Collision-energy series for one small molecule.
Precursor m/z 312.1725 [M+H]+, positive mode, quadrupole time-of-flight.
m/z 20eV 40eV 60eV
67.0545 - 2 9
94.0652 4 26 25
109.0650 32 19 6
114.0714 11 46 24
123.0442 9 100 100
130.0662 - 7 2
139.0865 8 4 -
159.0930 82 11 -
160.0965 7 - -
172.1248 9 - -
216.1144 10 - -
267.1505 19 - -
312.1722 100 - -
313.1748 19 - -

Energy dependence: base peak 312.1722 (C15H23FN3O3+) at low CE -> 123.0442 (C7H7O2+) at high CE.
FRAGMENTS	267.1505 C14H20FN2O2+, 159.0930 C7H12FN2O+, 123.0442 C7H7O2+, 114.0714 C6H9FN+, 94.0652 C6H8N+
FORMULA	C15H22FN3O3
SMILES	Cc1cc(C)c(C(=O)N(C)CC2CC(F)CN2CC(N)=O)o1
